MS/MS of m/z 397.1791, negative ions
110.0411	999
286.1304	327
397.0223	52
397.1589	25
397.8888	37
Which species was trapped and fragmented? [M-H]-
What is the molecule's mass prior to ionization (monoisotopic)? 398.1867
Empirical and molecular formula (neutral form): C20H23FN6O2
Give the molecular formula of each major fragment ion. 286.1304 C14H16N5O2-; 110.0411 C6H5FN-
Which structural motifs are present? tertiary amine; urea; benzene ring; pyrrolidine; pyrazole; aryl fluoride
SMILES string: Cc1c(-c2cc(CN3CCC(NC(=O)Nc4ccc(F)cc4)C3)on2)cnn1C
Name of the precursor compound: 3-(1-{[3-(1,5-dimethyl-1H-pyrazol-4-yl)-1,2-oxazol-5-yl]methyl}pyrrolidin-3-yl)-1-(4-fluorophenyl)urea
Instrument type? Bruker timsTOF Pro 2
CE: 20 eV
Collision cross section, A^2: 192.9
